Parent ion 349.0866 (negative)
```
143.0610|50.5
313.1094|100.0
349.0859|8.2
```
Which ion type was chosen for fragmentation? [M+Cl]-. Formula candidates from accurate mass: C11H16ClFN8 (+0.5 ppm), C11H15F5N4O (+1.9 ppm), C16H15FN4O2 (-2.2 ppm), C10H23ClN4O3S (-2.4 ppm), C17H19N2O2P (-3.9 ppm); 24 CHNOPSFCl formulas within 5 ppm. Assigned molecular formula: C16H15FN4O2. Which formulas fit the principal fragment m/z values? 313.1094 C16H14FN4O2-; 143.0610 C9H7N2-. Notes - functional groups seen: amide; lactam; pyridine; aryl fluoride. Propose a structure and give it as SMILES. O=C(NCc1cncc(N2CCCC2=O)c1)c1cncc(F)c1. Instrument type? Orbitrap ID-X. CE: 15% (normalized).
